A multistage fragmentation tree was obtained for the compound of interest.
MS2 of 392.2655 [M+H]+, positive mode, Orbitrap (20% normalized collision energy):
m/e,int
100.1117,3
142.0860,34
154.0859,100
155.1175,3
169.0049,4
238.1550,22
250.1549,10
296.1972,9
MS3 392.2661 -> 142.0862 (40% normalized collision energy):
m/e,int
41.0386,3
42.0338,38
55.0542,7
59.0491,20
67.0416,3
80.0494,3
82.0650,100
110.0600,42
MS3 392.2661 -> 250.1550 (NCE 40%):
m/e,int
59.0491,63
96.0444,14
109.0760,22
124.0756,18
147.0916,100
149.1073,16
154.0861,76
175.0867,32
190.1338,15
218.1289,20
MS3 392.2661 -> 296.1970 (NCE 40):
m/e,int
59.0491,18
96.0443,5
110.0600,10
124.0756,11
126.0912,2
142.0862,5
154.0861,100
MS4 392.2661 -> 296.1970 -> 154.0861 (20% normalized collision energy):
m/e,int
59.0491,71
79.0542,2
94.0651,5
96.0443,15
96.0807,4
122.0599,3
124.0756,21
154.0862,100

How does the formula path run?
C20H34N5O3+ -(C13H22N4O)-> C7H12NO2+
C20H34N5O3+ -(C7H14N2O)-> C13H20N3O2+
C20H34N5O3+ -(C5H8N2)-> C15H26N3O3+ -(C7H14N2O)-> C8H12NO2+
{"formula": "C20H33N5O3", "smiles": "CCC1(C)CN(C(=O)NCC2CC(=O)N(CCOC)C2c2cnn(C)c2C)C1"}
